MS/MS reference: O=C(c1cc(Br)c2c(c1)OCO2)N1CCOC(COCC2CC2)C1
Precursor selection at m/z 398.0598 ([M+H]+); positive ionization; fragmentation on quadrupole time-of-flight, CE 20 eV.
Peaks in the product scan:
(226.934,0.608) "C8H4BrO3+"
(252.986,0.025) "C11H10BrO2+"
(280.983,0.023) "C12H10BrO3+"
(326.002,0.099) "C13H13BrNO4+"
(344.013,1.000) "C13H15BrNO5+"
(398.060,0.492) "C17H21BrNO5+"
CCS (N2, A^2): 183.1
